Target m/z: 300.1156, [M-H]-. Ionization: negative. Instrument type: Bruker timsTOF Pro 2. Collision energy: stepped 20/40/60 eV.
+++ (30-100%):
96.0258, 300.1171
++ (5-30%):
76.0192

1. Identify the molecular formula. C16H16FN3O2
2. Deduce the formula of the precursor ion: C16H15FN3O2-
3. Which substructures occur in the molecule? amide; pyridine; aryl fluoride
4. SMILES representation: O=C(NC1CCCOC1c1ccncc1)c1ccncc1F
5. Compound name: 3-fluoro-N-[(2R,3S)-2-(pyridin-4-yl)oxan-3-yl]pyridine-4-carboxamide
